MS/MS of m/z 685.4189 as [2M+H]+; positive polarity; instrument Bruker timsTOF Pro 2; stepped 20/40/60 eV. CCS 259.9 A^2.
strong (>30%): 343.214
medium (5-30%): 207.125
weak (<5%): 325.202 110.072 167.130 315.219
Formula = C19H26N4O2
Precursor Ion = C38H53N8O4+
Fragments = 343.214 C19H27N4O2+; 207.125 C10H15N4O+
Smiles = c1(C2CCN(C(=O)COc3cccc(C(C)C)c3)CC2)nncn1C
Name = 1-[4-(4-methyl-4H-1,2,4-triazol-3-yl)piperidin-1-yl]-2-[3-(propan-2-yl)phenoxy]ethan-1-one
